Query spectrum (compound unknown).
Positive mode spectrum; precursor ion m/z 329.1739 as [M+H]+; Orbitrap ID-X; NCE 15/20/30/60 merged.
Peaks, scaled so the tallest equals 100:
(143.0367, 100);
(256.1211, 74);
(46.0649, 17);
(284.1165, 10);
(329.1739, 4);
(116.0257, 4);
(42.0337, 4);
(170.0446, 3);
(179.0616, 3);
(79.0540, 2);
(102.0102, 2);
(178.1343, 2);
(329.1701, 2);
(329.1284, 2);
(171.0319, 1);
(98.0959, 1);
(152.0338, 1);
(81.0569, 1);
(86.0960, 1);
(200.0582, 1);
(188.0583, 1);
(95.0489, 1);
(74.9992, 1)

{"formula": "C15H25ClN4O2", "smiles": "Cc1nn(CC(=O)NC(CC(C)C)C(=O)N(C)C)c(C)c1Cl"}
